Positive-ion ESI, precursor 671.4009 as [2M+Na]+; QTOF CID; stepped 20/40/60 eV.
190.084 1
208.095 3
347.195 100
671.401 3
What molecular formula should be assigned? C17H28N2O4. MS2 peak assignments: 347.195 C17H28N2NaO4+. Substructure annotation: carboxylic acid, amide, lactam, piperidine. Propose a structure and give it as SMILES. O=C(O)CCC1CCCCN1C(=O)CN1CCCCCCC1=O.
